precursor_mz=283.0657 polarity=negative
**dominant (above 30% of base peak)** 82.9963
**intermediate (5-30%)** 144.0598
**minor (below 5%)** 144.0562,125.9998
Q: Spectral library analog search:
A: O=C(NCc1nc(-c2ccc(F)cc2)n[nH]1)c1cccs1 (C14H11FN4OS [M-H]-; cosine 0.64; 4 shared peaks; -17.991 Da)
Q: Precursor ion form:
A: [M-H]-
Q: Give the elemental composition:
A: C14H12N4OS
Q: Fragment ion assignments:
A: 144.0562 C8H6N3-; 82.9963 C4H3S-
Q: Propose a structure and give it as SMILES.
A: O=C(NCc1nc(-c2ccccc2)n[nH]1)c1cccs1
Q: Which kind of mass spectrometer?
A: Bruker timsTOF Pro 2
Q: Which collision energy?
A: 60 eV
Q: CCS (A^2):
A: 169.9
